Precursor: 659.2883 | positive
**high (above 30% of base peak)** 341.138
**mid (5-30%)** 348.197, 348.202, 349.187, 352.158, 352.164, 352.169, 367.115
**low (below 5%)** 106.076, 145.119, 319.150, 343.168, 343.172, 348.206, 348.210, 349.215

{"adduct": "[2M+Na]+", "formula": "C16H19FN4O2", "rdbe": "9", "smiles": "O=C(Nc1cnn(-c2ccccc2F)c1)NC1CCC(O)CC1", "instrument": "Bruker timsTOF Pro 2", "collision_energy": "20/40/60 eV combined", "ccs": "258.4"}
